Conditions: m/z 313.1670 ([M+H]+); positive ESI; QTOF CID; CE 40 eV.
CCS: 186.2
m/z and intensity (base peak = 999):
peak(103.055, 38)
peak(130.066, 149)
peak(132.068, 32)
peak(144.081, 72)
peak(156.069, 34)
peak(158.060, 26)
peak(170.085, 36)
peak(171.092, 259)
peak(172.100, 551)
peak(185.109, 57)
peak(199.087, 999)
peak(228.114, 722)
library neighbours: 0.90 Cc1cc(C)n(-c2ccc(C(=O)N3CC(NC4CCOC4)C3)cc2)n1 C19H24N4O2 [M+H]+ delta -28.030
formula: C17H20N4O2
smiles: CNC(=O)C1CN(C(=O)c2ccc(-n3nc(C)cc3C)cc2)C1
